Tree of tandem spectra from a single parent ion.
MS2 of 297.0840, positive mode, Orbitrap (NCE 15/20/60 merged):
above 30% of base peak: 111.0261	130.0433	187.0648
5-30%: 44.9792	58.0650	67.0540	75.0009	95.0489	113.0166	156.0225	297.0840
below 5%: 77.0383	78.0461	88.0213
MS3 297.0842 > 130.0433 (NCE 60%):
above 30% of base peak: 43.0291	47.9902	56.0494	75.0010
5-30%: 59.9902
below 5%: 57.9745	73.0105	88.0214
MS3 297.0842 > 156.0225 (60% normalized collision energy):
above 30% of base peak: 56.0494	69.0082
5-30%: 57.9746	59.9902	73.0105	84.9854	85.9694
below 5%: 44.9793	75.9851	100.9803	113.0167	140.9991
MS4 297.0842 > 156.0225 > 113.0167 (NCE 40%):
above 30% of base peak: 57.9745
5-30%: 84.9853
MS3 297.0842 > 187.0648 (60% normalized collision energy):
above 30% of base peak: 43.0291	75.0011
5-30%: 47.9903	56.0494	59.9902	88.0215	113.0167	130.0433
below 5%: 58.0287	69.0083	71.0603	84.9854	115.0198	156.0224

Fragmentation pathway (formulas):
C12H17N4OS2+ -(C8H9NOS)-> C4H8N3S+
C12H17N4OS2+ -(C7H11NS)-> C5H6N3OS+ -(CHNO)-> C4H5N2S+
C12H17N4OS2+ -(C6H6S)-> C6H11N4OS+
- Which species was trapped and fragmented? [M+H]+
- Empirical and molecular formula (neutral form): C12H16N4OS2
- In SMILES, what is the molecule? CCc1nnc(NC(=O)N(C)C(C)c2cccs2)s1
- Which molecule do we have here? 3-(5-ethyl-1,3,4-thiadiazol-2-yl)-1-methyl-1-[1-(thiophen-2-yl)ethyl]urea
